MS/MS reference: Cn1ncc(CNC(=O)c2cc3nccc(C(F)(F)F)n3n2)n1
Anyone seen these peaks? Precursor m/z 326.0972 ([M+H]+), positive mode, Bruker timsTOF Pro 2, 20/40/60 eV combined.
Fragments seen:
dominant: 96.0563,309.0718 [C12H8F3N6O+]
intermediate: 214.0231 [C8H3F3N3O+],326.0976 [C12H11F3N7O+]
minor: 110.0353 [C4H4N3O+],114.0157,281.0760
